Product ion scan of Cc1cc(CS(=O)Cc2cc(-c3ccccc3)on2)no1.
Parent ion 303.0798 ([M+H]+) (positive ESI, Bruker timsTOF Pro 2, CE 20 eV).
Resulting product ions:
large [above 30% of base peak]: [159.069 [C10H9NO+], 285.069 [C15H13N2O2S+]]
medium [5-30%]: [97.053 [C5H7NO+], 98.061 [C5H8NO+], 105.034, 128.017 [C5H6NOS+], 130.066 [C9H8N+], 144.012 [C5H6NO2S+], 158.061 [C10H8NO+], 162.038 [C9H8NS+], 176.072, 190.033 [C10H8NOS+], 202.033 [C11H8NOS+], 206.028 [C10H8NO2S+], 207.034 [C10H9NO2S+], 239.082, 257.074 [C14H13N2OS+], 303.080 [C15H15N2O3S+]]
small [below 5%]: [114.056, 156.045 [C10H6NO+]]
